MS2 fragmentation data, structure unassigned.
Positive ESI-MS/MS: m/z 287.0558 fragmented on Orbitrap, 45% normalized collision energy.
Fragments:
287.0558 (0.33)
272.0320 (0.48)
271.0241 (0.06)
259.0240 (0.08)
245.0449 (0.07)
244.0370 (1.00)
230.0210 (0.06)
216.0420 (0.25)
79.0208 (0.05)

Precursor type [M+H-H2O]+; M(neutral) = 287.0558 + 17.0033 = 304.0591 Da.
Searched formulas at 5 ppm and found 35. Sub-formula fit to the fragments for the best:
C11H8F4N4O2 +2.5 ppm, 85%
C15H12O7 +2.6 ppm, 97%
C13H14F2O4S +3.3 ppm, 97%
Candidate C15H12O7 preferred (+2.6 ppm, RDBE 10); candidates such as C13H14F2O4S achieve the same coverage only with more heteroatom kinds.
Fragment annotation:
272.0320 C14H8O6+, loss of a methyl radical (CH3)
271.0241 C14H7O6+, loss of CH4
259.0240 C13H7O6+, loss of ethylene (C2H4)
245.0449 C13H9O5+, loss of C2H2O
244.0370 C13H8O5+, loss of C2H3O
230.0210 C12H6O5+, loss of C3H5O
216.0420 C12H8O4+, loss of C3H3O2
Give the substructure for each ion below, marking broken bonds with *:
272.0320 *c1cc2oc3c(c(=O)c2c(C(=O)O)c1O)COC(C)=C3
271.0241 *c1cc2oc3c(c(=O)c2c(C(=O)O)c1O)COC(C)=C3
259.0240 *C1=Cc2oc3cc(*)c(O)c(C(=O)O)c3c(=O)c2CO1
ID: COc1cc2oc3c(c(=O)c2c(C(=O)O)c1O)COC(C)=C3  FORMULA: C15H12O7
Compound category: Organoheterocyclic compounds > Benzopyrans > 1-benzopyrans
